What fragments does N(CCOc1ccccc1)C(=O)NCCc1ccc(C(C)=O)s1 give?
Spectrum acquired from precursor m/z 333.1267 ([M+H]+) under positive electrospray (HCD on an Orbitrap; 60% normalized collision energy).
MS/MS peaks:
mass	I	Ion
44.049	1.00	C2H6N+
153.037	0.26	C8H9OS+
43.018	0.14	C2H3O+
87.055	0.09	C3H7N2O+
111.026	0.09	C6H7S+
125.042	0.05	C7H9S+
138.091	0.02	C8H12NO+
